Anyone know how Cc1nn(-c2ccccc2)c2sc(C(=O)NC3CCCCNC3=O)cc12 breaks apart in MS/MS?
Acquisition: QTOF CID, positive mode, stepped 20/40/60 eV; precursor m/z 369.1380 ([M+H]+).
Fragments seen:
<moz>369.139 241.044 213.049 258.071 128.050 215.064 84.081 182.084 243.049 169.077 172.022 200.041</moz>
<i>1.00 0.51 0.25 0.21 0.13 0.13 0.09 0.09 0.07 0.06 0.05 0.04</i>
<ion>"C19H21N4O2S+" "C13H9N2OS+" "C12H9N2S+" "C13H12N3OS+" "" "C12H11N2S+" "C5H10N+" "" "" "" "" "C11H8N2S+"</ion>
Collision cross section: 195.8
